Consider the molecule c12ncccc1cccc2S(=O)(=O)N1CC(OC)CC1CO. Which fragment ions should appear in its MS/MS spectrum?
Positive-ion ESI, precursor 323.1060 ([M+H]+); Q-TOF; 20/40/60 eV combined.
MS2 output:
mz:323.108 ab:100 C15H19N2O4S+
mz:128.051 ab:58 C9H6N+
mz:192.012 ab:12 C9H6NO2S+
mz:176.017 ab:11 C9H6NOS+
mz:101.039 ab:7
mz:160.022 ab:6
CCS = 164.3
